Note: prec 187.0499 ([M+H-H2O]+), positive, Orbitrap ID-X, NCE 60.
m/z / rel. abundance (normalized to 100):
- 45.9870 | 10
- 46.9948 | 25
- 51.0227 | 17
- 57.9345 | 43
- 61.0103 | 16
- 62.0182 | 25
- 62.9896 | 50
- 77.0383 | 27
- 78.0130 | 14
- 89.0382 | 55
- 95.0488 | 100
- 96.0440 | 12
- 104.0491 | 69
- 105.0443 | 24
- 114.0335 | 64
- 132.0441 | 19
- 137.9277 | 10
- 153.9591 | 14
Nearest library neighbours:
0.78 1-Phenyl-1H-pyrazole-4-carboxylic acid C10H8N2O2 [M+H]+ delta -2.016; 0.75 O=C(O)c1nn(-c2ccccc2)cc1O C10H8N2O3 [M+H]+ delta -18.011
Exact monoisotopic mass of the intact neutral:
204.0535
Possible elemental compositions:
C8H10F2N2S (-0.4 ppm), C10H8N2O3 (-1.5 ppm), C7H12ClF3O (+1.5 ppm), C6H12F3O2P (+2.4 ppm); 6 CHNOPSFCl formulas within 5 ppm
Which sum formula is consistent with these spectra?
C10H8N2O3
Annotate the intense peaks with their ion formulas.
132.0441 C8H6NO+; 114.0335 C8H4N+; 104.0491 C7H6N+; 89.0382 C7H5+; 77.0383 C6H5+
What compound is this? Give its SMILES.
O=C(O)C1=NNC(=O)C1c1ccccc1
